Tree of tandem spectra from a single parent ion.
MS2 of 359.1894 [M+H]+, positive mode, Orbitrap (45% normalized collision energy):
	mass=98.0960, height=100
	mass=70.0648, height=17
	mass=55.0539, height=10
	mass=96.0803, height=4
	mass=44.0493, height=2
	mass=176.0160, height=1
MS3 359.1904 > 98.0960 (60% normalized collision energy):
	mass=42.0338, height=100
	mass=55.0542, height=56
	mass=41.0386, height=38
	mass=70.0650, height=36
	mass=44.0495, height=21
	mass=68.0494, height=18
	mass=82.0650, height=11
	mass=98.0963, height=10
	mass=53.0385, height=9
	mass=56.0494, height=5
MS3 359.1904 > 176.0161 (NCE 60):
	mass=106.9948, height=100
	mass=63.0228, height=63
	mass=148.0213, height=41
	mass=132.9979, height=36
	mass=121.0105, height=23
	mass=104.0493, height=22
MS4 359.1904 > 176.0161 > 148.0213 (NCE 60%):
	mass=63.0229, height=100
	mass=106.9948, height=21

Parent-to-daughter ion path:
C19H27N4OS+ -(C13H15N3OS)-> C6H12N+
C19H27N4OS+ -(C10H21N3)-> C9H6NOS+ -(CO)-> C8H6NS+
1. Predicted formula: C19H26N4OS
2. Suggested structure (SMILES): c1(C(=O)NC2CCN(C3CCN(C)CC3)C2)ccc2nc(C)sc2c1
